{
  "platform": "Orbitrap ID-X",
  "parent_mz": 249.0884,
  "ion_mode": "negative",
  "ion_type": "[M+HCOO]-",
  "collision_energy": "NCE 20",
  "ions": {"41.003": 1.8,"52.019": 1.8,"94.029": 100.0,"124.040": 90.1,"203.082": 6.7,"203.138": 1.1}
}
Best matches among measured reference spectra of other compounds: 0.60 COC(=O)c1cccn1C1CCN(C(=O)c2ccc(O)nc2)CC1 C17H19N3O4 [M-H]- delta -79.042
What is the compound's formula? C11H12N2O2
Key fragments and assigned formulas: 203.082 C11H11N2O2-
Molecule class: Indoles and derivatives / Indolyl carboxylic acids and derivatives
Q: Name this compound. D-Tryptophan
Proposed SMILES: NC(Cc1c[nH]c2ccccc12)C(=O)O
Detected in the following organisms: Atractylodes lancea, Solanum lycopersicum, Caenorhabditis elegans and others
